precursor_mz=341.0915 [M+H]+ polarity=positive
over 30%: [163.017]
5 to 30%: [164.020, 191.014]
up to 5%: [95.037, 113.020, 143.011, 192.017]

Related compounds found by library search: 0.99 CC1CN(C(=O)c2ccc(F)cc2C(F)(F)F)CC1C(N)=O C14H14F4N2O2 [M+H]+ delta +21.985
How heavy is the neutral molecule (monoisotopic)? 340.0835
Chemical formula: C16H12F4N2O2
Precursor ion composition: C16H13F4N2O2+
Which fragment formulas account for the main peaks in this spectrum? 163.017 C7H3F4+
List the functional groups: amide, benzene ring, pyridine, trifluoromethyl, aryl fluoride
Give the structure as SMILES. CC1CN(C(=O)c2ccc(F)c(C(F)(F)F)c2)c2cccnc2O1
Instrument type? Bruker timsTOF Pro 2
Energy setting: 60 eV
Collision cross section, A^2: 174.0
